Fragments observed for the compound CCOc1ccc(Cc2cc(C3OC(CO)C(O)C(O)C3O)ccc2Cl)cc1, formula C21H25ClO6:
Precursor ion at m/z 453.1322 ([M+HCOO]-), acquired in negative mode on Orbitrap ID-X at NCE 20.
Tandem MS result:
tall [over 30%]: m/z 44.9977
medium [5 to 30%]: m/z 329.0938 [C19H18ClO3-] / 407.1256 [C21H24ClO6-]
